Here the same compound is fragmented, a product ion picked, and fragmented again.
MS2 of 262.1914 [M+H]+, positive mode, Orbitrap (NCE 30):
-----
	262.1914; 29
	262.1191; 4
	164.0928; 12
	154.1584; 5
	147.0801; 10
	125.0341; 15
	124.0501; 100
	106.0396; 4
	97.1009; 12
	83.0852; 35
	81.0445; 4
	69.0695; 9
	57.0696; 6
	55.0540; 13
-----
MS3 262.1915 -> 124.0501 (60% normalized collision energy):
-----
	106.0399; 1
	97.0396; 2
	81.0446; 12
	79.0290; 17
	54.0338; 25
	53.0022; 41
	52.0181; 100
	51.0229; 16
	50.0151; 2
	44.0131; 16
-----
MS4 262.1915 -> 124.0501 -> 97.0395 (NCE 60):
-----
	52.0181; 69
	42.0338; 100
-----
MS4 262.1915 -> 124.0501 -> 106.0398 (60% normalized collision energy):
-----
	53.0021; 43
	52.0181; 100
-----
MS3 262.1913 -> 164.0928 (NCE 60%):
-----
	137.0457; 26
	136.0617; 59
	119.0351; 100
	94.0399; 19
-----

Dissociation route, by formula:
C15H24N3O+ -(C10H18)-> C5H6N3O+ -(CHN)-> C4H5N2O+
C15H24N3O+ -(C10H18)-> C5H6N3O+ -(H2O)-> C5H4N3+
1. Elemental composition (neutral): C15H23N3O
2. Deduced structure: CC(CCC1CCCCC1)NC(=O)c1cccnn1
